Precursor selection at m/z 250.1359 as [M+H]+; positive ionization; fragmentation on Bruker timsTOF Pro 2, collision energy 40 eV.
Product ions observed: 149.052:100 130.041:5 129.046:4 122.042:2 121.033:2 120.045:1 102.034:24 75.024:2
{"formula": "C13H16FN3O", "smiles": "CCC(C)NC(=O)CNc1ccc(C#N)cc1F"}
